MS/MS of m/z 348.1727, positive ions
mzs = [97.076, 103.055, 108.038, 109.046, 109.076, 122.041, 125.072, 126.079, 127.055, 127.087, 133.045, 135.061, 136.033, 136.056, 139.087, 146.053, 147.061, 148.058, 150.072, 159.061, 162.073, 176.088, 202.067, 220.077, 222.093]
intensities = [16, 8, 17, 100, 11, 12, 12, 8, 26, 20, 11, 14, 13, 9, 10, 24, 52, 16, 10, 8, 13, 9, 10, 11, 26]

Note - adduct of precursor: [M+H]+. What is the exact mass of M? 347.1645. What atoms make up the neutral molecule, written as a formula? C18H22FN3O3. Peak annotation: 222.093 C12H13FNO2+, 148.058 C9H7FN+, 147.061 C10H8F+, 135.061 C9H8F+, 127.087 C6H11N2O+, 109.046 C7H6F+, 108.038 C7H5F+, 97.076 C5H9N2+. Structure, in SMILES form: Cc1c(OCC(=O)N2CC(O)CC2c2cccc(F)c2)c(C)nn1C. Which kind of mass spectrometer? Bruker timsTOF Pro 2. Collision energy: 60 eV. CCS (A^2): 179.5.
